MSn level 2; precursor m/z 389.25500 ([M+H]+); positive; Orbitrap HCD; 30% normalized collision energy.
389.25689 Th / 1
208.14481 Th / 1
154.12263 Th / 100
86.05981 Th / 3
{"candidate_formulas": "C12H34FN8O3P (+0.4 ppm), C21H32N4O3 (+0.7 ppm), C17H36F3N2O2P (+2.8 ppm), C20H36O7 (+4.2 ppm); 19 CHNOPSFCl formulas within 5 ppm", "formula": "C21H32N4O3", "fragments": "154.12263 C9H16NO+; 86.05981 C4H8NO+", "smiles": "CN(C)c1ncccc1OC1CCN(C(=O)C2COCCN2CC2CCC2)C1"}
